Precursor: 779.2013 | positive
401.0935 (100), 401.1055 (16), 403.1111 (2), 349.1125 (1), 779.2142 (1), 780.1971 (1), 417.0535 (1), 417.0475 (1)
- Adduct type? [2M+Na]+
- Composition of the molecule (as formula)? C16H13F3N6O2
- Which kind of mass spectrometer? Bruker timsTOF Pro 2
- Energy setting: 20/40/60 eV combined
- CCS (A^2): 262.1
